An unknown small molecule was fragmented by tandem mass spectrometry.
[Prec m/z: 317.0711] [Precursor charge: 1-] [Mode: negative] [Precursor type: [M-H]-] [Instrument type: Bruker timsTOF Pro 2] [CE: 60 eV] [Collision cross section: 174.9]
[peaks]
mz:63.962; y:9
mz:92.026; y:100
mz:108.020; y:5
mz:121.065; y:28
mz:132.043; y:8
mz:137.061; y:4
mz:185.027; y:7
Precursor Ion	C14H13N4O3S-
Formula	C14H14N4O3S
Groups	aniline nitrogen, sulfonamide, benzene ring
Smiles	CCOc1cccc(S(=O)(=O)Nc2ccc3[nH]nnc3c2)c1
